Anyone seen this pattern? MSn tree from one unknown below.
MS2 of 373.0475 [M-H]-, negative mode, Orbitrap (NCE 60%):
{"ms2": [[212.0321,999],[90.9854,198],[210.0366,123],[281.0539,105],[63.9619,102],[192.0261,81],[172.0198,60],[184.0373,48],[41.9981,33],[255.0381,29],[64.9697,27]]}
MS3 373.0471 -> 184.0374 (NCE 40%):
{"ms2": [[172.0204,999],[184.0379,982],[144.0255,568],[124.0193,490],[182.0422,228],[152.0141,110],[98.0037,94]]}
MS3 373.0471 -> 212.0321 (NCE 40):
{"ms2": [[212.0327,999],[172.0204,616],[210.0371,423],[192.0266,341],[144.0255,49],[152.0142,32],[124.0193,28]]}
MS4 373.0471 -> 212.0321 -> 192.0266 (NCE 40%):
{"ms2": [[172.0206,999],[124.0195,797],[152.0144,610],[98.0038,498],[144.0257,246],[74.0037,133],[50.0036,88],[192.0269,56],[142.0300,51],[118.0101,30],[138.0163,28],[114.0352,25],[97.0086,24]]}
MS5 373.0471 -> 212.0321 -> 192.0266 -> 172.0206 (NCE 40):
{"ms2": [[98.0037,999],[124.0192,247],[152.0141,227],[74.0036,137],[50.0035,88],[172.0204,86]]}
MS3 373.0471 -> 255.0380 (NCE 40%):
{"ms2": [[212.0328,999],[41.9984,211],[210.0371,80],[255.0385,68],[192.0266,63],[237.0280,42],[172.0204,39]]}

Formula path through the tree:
C15H12F3N2O4S- -(C6H7NO4S)-> C9H5F3N-
{"formula": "C15H13F3N2O4S", "smiles": "c1(C(=O)N2CCS(=O)(=O)CC2)cc2cccc(C(F)(F)F)c2[nH]c1=O"}
